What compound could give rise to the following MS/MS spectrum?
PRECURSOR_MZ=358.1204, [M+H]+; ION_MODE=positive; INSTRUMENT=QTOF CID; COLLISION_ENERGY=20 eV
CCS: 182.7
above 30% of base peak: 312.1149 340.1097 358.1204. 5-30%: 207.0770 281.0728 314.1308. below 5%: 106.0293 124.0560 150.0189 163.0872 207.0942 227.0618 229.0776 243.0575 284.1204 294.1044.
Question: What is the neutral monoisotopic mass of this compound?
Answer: 357.1125
Question: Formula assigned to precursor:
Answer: C18H17FN3O4+
Question: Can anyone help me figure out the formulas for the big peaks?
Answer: 340.1097 C18H15FN3O3+; 314.1308 C17H17FN3O2+; 312.1149 C17H15FN3O2+; 281.0728 C16H10FN2O2+; 207.0770 C10H11N2O3+
Question: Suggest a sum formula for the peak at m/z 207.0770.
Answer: C10H11N2O3+
Question: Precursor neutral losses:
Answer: H2O (water) to 340.1097; CO2 (carbon dioxide) to 314.1308; CH2O2 (formic acid (or H2O + CO)) to 312.1149
Question: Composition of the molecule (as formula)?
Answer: C18H16FN3O4
Question: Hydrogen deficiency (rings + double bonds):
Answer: 12
Question: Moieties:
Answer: carboxylic acid, amide, lactam, benzene ring, pyridine, aryl fluoride
Question: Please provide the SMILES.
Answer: CN(C(=O)c1ccc(C(=O)O)nc1)C1CCN(c2ccccc2F)C1=O
